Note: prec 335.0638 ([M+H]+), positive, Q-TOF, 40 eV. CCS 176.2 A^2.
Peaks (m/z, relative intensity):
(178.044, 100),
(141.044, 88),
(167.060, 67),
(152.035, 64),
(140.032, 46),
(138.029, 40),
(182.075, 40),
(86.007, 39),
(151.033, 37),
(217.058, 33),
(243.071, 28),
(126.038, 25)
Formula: C14H14N4O2S2
Smiles: CN(c1nc(Cn2nc(-c3cccs3)oc2=O)cs1)C1CC1
